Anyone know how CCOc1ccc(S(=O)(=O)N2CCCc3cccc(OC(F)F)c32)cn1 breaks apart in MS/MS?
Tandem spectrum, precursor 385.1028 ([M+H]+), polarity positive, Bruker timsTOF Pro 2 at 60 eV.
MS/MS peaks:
Product m/z	199.0809	198.0718	180.0830	178.0673	160.0763	160.0074	158.0716	158.0599	150.0716	150.0360	148.0761	132.0451	131.0503	130.0656	123.0683	104.0499	103.0544	95.0370	78.0338	77.0261
Height	0.10	0.04	0.03	0.32	0.27	0.20	0.03	0.05	0.03	0.03	0.33	0.04	0.13	0.26	0.20	0.14	0.05	1.00	0.02	0.08
